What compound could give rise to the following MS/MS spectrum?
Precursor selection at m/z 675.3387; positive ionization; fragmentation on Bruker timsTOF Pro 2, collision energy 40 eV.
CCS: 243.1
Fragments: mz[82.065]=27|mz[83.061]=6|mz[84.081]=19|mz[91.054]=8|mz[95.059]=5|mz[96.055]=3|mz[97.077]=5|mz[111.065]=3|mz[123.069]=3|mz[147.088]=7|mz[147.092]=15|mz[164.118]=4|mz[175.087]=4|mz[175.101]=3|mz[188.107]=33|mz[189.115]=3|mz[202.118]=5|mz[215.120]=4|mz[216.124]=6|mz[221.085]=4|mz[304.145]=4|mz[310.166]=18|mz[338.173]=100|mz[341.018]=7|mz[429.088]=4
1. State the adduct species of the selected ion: [2M+H]+
2. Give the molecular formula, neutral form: C17H19N7O
3. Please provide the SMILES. O=C(Cc1ccccc1)N1CCC(CNc2ccc3nnnn3n2)C1
4. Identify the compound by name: 2-phenyl-1-{3-[({[1,2,3,4]tetrazolo[1,5-b]pyridazin-6-yl}amino)methyl]pyrrolidin-1-yl}ethan-1-one
